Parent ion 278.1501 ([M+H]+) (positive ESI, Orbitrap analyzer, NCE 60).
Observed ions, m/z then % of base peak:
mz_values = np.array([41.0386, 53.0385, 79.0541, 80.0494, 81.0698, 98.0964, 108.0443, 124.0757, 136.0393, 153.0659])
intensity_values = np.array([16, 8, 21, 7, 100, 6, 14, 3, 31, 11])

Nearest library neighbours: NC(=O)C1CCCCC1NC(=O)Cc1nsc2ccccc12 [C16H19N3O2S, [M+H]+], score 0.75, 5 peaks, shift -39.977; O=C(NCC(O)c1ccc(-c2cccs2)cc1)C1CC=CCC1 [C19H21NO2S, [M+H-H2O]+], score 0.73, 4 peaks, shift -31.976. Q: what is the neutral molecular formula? C14H19N3O3. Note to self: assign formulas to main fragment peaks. 136.0393 C7H6NO2+; 81.0698 C6H9+; 79.0541 C6H7+. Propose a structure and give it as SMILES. NC(=O)C1(NC(=O)c2cc(C3CC3)no2)CCCCC1.
